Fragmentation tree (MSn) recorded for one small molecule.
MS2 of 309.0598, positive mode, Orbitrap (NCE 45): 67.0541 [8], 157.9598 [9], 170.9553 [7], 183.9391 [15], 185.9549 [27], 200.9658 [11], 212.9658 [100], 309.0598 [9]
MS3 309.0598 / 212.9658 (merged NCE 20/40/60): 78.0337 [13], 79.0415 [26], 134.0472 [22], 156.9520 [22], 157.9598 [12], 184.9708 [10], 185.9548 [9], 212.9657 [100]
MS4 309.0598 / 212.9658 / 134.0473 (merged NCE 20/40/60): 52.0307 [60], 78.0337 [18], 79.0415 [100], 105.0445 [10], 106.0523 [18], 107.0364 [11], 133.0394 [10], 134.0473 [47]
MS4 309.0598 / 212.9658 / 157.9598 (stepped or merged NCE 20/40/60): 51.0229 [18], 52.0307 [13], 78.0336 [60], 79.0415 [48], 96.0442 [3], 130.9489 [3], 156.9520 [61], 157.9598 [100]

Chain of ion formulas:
C14H18BrN2O+, minus C7H12 gives C7H6BrN2O+, minus Br gives C7H6N2O+
C14H18BrN2O+, minus C7H12 gives C7H6BrN2O+, minus C2HNO gives C5H5BrN+
1. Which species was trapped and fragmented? [M+H]+
2. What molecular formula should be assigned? C14H17BrN2O
3. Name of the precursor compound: 5-bromo-N-[2-(1-cyclohexen-1-yl)ethyl]nicotinamide
4. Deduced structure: O=C(NCCC1=CCCCC1)c1cncc(Br)c1
